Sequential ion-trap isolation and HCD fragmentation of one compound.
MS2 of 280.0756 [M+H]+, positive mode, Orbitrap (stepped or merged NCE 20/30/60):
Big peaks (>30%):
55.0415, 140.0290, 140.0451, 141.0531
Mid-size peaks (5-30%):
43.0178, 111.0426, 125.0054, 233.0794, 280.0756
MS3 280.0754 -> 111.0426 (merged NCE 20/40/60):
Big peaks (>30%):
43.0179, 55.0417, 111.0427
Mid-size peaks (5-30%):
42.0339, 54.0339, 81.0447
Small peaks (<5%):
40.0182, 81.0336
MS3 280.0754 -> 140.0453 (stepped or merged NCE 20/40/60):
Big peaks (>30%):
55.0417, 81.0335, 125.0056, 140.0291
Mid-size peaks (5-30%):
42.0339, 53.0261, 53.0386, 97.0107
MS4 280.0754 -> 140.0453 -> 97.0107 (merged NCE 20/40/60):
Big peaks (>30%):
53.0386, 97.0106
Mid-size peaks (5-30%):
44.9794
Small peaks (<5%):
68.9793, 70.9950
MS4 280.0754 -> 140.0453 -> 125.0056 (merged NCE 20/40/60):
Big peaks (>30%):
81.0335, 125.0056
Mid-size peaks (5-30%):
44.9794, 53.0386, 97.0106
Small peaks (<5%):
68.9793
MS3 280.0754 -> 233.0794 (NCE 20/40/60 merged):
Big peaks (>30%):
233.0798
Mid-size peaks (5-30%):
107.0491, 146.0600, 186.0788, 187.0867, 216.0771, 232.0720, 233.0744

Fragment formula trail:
C12H14N3O3S+ -(C8H9O2S)-> C4H5N3O+
C12H14N3O3S+ -(C7H8OS)-> C5H6N3O2+
C12H14N3O3S+ -(CH3S)-> C11H11N3O3+
1. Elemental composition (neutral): C12H13N3O3S
2. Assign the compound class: Azoles / Imidazoles
3. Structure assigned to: Fexinidazole
4. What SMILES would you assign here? CSc1ccc(OCc2ncc([N+](=O)[O-])n2C)cc1
